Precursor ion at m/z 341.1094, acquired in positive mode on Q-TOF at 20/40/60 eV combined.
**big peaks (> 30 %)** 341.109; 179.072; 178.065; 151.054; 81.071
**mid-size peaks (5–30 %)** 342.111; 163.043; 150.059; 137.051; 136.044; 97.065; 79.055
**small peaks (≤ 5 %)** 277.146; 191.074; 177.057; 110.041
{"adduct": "[M+H]+", "formula": "C14H17FN4O3S", "smiles": "O=S(=O)(CC1CCCCO1)Nc1ccc(F)c(-c2nc[nH]n2)c1"}
